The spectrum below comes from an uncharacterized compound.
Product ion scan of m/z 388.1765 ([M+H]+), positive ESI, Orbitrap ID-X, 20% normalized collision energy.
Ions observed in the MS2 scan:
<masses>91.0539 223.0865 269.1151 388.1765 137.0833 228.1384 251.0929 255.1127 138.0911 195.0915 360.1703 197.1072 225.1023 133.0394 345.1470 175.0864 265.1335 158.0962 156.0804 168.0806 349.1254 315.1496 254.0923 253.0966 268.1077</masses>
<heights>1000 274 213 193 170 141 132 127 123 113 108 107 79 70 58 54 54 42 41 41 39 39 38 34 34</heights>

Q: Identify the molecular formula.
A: C22H21N5O2
Q: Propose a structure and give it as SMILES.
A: COc1ccc(C)cc1NC(=O)c1nnn(Cc2ccccc2)c1-n1cccc1
